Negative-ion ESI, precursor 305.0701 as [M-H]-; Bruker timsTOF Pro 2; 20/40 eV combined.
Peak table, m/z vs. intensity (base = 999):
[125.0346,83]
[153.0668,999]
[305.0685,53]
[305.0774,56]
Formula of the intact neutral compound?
C15H15ClN2O3
Detected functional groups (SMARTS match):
amide; imide; benzene ring; aryl chloride
Please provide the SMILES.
O=C1CC(N(C(=O)Cc2ccccc2Cl)C2CC2)C(=O)N1
